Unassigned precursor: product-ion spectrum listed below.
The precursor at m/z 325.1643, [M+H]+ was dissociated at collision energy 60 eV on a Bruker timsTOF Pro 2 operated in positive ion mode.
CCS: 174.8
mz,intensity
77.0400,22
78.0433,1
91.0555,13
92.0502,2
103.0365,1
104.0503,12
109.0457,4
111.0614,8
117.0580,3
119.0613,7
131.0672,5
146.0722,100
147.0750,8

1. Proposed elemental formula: C16H19F3N4
2. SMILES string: FC(F)(F)C1CCCC(NCc2nncn2-c2ccccc2)C1
